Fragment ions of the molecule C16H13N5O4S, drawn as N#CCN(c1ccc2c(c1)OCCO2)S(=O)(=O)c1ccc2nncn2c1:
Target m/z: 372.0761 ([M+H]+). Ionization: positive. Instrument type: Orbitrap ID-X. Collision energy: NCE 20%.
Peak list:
119.0479 3 C6H5N3+
184.0175 47 C6H6N3O2S+
190.0736 37
332.0571 2 C14H12N4O4S+
372.0756 100 C16H14N5O4S+
